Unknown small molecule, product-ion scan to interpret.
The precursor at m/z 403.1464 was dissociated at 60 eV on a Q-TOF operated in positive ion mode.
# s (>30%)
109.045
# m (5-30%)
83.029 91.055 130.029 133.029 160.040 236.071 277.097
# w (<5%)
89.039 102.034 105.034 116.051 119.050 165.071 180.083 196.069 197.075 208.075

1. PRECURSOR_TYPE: [M+H]+
2. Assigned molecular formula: C24H19FN2O3
3. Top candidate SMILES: c1ccc2c(c1)C(=O)N(Cc1cccc(C(=O)N(C)Cc3cccc(F)c3)c1)C2=O
4. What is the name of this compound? 3-[(1,3-dioxo-2,3-dihydro-1H-isoindol-2-yl)methyl]-N-[(3-fluorophenyl)methyl]-N-methylbenzamide
